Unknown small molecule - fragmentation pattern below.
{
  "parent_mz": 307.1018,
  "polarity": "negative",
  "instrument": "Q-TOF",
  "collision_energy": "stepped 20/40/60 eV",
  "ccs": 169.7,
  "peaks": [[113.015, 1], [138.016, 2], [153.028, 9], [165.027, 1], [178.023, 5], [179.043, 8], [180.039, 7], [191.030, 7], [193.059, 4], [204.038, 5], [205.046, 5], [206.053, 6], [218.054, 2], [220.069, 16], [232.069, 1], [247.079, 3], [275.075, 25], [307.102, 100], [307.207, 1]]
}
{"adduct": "[M-H]-", "neutral_mass": "308.1085", "precursor_ion": "C14H13F2N4O2-", "fragments": "275.075 C13H9F2N4O-, 220.069 C11H8F2N3-, 206.053 C10H6F2N3-, 180.039 C8H4F2N3-, 179.043 C9H5F2N2-", "neutral_losses": "CH4O (methanol) to 275.075", "formula": "C14H14F2N4O2", "rdbe": "9", "groups": "methoxy, aniline nitrogen, carbamate, benzene ring, pyrrolidine, pyrimidine, aryl fluoride", "smiles": "COC(=O)N1CCC(Nc2ncnc3cc(F)c(F)cc23)C1", "name": "methyl 3-[(6,7-difluoroquinazolin-4-yl)amino]pyrrolidine-1-carboxylate"}
